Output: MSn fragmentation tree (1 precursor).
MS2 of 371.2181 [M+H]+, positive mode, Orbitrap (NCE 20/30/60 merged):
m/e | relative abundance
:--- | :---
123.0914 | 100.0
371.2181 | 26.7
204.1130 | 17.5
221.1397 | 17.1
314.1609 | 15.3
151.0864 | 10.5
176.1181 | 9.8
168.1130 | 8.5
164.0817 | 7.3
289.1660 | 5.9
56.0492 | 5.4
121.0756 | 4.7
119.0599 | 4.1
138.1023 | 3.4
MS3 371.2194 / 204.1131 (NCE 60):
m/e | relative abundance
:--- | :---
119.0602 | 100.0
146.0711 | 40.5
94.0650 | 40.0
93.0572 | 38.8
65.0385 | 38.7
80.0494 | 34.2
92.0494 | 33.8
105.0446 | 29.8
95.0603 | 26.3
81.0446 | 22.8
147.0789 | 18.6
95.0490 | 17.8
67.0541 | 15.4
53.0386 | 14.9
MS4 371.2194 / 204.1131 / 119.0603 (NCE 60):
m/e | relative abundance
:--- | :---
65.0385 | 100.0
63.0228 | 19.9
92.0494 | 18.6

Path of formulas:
C19H27N6O2+, minus C8H13N3O gives C11H14N3O+, minus C4H7NO gives C7H7N2+
FORMULA	C19H26N6O2
SMILES	Cc1nn(C)c(C)c1CC(=O)NC1CC(=O)N(C2CC2)C1c1ccnn1C
